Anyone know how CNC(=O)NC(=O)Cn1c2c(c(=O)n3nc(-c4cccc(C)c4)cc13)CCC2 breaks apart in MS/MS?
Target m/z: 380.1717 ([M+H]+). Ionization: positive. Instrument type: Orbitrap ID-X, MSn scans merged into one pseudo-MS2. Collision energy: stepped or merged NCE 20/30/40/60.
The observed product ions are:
238.1337/0.16
250.1335/0.29
264.1128/0.26
265.1206/0.12
278.1287/0.73
323.1502/1.00
349.1295/0.72
380.1720/0.24
